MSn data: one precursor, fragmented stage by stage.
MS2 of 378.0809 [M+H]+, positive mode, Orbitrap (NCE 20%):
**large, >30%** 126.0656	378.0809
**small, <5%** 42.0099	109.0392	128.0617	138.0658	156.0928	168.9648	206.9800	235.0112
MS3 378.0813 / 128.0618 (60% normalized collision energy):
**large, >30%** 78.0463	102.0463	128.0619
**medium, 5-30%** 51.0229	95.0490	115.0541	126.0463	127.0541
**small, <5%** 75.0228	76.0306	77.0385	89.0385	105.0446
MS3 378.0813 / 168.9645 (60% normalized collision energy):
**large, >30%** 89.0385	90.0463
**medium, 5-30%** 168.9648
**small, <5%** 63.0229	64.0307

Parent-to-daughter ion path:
C17H21BrN3O2+, minus C10H15N3O2 gives C7H6Br+
{"formula": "C17H20BrN3O2", "smiles": "Brc1cccc(C2(CNc3nnc(C4CC4)o3)CCOCC2)c1"}
